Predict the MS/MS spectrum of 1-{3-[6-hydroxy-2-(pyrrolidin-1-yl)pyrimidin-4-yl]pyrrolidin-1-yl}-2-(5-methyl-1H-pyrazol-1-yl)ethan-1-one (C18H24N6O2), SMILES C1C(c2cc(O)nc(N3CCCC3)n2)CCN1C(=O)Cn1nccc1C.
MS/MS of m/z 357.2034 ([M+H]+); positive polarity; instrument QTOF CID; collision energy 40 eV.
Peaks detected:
intense, above 30% of base peak:
95.061 [C5H7N2+]; 204.114 [C11H14N3O+]; 206.130 [C11H16N3O+]; 218.130 [C12H16N3O+]; 235.156 [C12H19N4O+]
moderate, 5-30%:
97.077 [C5H9N2+]; 122.061; 123.056 [C6H7N2O+]; 152.083 [C7H10N3O+]; 246.123 [C13H16N3O2+]; 247.155 [C13H19N4O+]; 357.204 [C18H25N6O2+]
